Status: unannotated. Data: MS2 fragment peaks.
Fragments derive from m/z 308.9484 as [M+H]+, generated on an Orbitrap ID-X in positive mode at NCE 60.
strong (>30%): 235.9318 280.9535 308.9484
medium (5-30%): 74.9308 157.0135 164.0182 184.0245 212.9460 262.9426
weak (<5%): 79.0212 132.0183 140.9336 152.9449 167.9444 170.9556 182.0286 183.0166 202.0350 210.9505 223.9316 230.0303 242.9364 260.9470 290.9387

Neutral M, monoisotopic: 307.9408. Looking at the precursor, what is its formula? C9H5BrF3N2O2+. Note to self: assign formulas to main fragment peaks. 280.9535 C8H5BrF3N2O+, 262.9426 C8H3BrF3N2+, 184.0245 C8H3F3N2+. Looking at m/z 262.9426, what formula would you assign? C8H3BrF3N2+. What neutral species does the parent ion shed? CO (carbon monoxide) to 280.9535; CH2O2 (formic acid (or H2O + CO)) to 262.9426. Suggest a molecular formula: C9H4BrF3N2O2. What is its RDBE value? 7. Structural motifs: carboxylic acid; pyridine; imidazole; trifluoromethyl; aryl bromide. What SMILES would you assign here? O=C(O)c1cn2cc(Br)cc(C(F)(F)F)c2n1.
